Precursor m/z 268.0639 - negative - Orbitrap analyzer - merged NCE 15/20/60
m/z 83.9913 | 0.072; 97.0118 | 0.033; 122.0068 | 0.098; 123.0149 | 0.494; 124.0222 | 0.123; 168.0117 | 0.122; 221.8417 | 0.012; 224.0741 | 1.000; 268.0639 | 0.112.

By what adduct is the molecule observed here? [M-H]-. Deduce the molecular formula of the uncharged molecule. C12H15NO4S. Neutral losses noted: CO2 (carbon dioxide) to 224.0741, C5H8O2 (a Boc group, as isobutene + CO2) to 168.0117. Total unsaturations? 6. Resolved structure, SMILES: CC(C)(C)OC(=O)N1CCc2sc(C(=O)O)cc21.
